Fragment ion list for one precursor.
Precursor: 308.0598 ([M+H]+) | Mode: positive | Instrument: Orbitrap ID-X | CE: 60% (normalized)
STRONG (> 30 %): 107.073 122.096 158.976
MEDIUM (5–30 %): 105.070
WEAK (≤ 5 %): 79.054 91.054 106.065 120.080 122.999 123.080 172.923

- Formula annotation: C16H15Cl2NO
- Tentative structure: Cc1ccc(C)c(NC(=O)Cc2c(Cl)cccc2Cl)c1
- Common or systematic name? 2-(2,6-dichlorophenyl)-N-(2,5-dimethylphenyl)acetamide
